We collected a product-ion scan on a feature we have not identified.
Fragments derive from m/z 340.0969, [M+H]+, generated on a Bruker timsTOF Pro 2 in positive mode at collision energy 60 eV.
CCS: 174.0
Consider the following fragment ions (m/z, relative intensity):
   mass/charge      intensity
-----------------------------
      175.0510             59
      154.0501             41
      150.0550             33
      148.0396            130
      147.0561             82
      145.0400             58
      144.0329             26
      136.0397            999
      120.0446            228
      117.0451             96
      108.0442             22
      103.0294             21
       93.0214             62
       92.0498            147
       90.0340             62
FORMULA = C14H17N3O5S
SMILES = COC(=O)c1ccc2c(S(=O)(=O)NC3CCCOC3)ncn2c1
